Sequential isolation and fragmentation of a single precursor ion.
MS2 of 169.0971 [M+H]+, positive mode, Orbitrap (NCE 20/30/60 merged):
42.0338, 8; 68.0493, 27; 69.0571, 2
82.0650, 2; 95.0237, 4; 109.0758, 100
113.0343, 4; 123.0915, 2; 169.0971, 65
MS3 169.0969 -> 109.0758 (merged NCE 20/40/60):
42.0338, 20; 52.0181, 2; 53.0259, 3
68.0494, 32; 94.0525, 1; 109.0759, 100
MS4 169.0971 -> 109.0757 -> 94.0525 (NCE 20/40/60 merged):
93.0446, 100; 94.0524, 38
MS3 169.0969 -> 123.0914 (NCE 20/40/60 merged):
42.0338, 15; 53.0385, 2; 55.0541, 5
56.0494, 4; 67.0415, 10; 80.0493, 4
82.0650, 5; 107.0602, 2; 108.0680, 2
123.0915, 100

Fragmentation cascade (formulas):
C8H13N2O2+ -(C2H4O2)-> C6H9N2+ -(CH3)-> C5H6N2+
C8H13N2O2+ -(CH2O2)-> C7H11N2+
Proposed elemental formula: C8H12N2O2
Give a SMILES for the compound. Cc1nn(C)cc1CCC(=O)O
Molecule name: 3-(1,3-dimethyl-1H-pyrazol-4-yl)propanoic acid
